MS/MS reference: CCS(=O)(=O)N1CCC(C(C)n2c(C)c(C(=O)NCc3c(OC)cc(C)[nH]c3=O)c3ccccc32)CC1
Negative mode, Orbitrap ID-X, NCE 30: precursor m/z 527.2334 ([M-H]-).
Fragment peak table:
ProductMz: 527.2320 376.1688 284.1763 173.0720 150.0561 138.0561 93.0016
rel_int: 19 100 6 44 10 11 9
annotation: [C27H35N4O5S-] [C19H26N3O3S-] [C17H22N3O-] [C10H9N2O-] [C8H8NO2-] [C7H8NO2-] [C2H5O2S-]
